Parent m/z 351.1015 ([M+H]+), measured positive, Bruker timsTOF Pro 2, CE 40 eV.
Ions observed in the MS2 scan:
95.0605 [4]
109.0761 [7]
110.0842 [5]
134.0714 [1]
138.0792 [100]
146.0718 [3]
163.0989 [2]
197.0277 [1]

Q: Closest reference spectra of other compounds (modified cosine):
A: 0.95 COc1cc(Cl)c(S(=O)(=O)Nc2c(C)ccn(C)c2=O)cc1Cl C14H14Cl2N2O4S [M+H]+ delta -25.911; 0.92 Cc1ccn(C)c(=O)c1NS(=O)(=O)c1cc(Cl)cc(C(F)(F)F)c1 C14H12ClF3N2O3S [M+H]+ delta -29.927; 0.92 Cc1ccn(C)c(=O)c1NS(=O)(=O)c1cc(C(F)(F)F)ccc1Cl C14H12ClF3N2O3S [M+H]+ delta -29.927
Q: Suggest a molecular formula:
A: C16H18N2O5S
Q: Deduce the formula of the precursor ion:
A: C16H19N2O5S+
Q: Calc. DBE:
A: 9
Q: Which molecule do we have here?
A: 5-[(1,4-dimethyl-2-oxo-1,2-dihydropyridin-3-yl)sulfamoyl]-2,3-dimethylbenzoic acid
Q: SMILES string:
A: Cc1cc(S(=O)(=O)Nc2c(C)ccn(C)c2=O)cc(C(=O)O)c1C
